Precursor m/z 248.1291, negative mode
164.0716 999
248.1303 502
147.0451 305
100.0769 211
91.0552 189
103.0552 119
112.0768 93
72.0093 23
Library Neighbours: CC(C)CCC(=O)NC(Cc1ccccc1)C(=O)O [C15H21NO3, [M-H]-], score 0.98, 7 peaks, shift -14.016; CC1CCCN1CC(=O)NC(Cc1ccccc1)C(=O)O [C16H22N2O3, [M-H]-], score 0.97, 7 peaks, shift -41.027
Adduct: [M-H]-
Formula: C14H19NO3
Fragments: 164.0716 C9H10NO2-; 147.0451 C9H7O2-; 103.0552 C8H7-; 100.0769 C5H10NO-; 91.0552 C7H7-
Rdbe: 6
Smiles: CCCCC(=O)NC(Cc1ccccc1)C(=O)O
Name: 2-pentanamido-3-phenylpropanoic acid
Instrument: Bruker timsTOF Pro 2
Collision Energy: stepped 20/40/60 eV
Ccs: 162.1
